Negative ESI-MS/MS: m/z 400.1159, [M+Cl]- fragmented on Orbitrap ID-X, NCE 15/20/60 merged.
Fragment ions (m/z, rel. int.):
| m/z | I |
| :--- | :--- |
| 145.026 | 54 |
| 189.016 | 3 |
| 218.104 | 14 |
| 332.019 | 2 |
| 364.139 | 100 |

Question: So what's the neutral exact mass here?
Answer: 365.1463
Question: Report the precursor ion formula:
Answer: C17H18ClF3N5O-
Question: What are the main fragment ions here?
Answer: 364.139 C17H17F3N5O-, 218.104 C10H12N5O-, 145.026 C7H4F3-
Question: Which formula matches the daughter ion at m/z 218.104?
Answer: C10H12N5O-
Question: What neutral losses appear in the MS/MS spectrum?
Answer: ClH (hydrogen chloride) to 364.139
Question: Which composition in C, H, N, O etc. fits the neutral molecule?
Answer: C17H18F3N5O
Question: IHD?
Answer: 10
Question: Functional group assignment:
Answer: amide, tertiary amine, benzene ring, piperazine, pyrimidine, trifluoromethyl
Question: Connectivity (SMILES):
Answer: CN1CCN(c2ncc(NC(=O)c3ccc(C(F)(F)F)cc3)cn2)CC1
